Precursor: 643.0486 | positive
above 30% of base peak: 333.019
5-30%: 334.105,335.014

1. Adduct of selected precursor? [2M+Na]+
2. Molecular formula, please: C12H11ClN4O2S
3. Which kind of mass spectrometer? Bruker timsTOF Pro 2
4. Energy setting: stepped 20/40/60 eV
5. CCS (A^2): 279.1
